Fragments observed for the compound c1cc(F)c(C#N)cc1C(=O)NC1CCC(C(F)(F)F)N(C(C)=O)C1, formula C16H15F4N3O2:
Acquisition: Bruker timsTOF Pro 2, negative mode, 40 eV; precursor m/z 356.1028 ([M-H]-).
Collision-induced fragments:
m/z       int %     Annotation
68.994    2         CF3-
100.019   31        C7H2N-
120.025   100       C7H3FN-
132.058   2
162.036   4         C9H5FNO-
173.050   3
175.051   4
215.063   4         C12H8FN2O-
294.085   8         C14H11F3N3O-
314.092   7         C14H12F4N3O-
Ion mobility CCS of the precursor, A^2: 187.2
